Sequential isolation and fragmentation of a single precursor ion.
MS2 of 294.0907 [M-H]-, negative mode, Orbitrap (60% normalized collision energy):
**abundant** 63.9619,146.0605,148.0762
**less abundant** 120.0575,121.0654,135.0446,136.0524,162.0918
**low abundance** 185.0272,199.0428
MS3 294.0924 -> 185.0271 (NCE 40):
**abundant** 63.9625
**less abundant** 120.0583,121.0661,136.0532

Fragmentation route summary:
C13H16N3O3S- -(C5H7N3)-> C8H9O3S-
Top-ranked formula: C13H17N3O3S. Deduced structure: COc1cc(C)c(S(=O)(=O)Nc2cn[nH]c2C)cc1C.
